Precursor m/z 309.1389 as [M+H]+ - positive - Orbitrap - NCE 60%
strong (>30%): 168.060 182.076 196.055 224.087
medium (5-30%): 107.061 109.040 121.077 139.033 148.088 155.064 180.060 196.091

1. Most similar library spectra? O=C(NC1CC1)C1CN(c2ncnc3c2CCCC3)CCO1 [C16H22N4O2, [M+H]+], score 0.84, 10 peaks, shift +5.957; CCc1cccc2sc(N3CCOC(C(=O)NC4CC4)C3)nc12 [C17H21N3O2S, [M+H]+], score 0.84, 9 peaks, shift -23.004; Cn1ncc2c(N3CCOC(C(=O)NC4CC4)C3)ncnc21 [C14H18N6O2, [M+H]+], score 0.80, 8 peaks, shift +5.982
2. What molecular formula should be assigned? C14H20N4O2S
3. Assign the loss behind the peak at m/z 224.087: C4H7NO
4. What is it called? N-cyclopropyl-4-[6-methyl-2-(methylsulfanyl)pyrimidin-4-yl]morpholine-2-carboxamide
5. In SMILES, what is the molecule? CSc1nc(C)cc(N2CCOC(C(=O)NC3CC3)C2)n1
